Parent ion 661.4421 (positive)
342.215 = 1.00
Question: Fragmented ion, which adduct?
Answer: [2M+Na]+
Question: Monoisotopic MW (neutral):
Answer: 319.2260
Question: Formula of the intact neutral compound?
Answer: C18H29N3O2
Question: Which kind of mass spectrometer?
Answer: Bruker timsTOF Pro 2
Question: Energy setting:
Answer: 60 eV
Question: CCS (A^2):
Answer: 249.7
